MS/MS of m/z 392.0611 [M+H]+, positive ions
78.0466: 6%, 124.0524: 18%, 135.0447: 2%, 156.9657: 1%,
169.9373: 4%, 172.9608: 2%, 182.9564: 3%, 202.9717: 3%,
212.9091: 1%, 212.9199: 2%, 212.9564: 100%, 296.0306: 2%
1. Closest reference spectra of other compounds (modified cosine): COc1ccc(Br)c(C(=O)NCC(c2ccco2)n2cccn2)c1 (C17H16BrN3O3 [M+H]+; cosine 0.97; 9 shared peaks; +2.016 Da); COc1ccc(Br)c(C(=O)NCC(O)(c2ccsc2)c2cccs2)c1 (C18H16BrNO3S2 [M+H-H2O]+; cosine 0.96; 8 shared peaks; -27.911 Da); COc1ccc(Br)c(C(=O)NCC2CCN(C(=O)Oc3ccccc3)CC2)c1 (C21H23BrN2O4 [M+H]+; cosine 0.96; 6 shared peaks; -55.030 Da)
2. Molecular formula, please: C17H18BrN3O3
3. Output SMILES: COc1ccc(Br)c(C(=O)N2CCCC(Oc3ccncn3)C2)c1
4. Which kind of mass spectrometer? Orbitrap ID-X
5. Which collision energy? NCE 60%
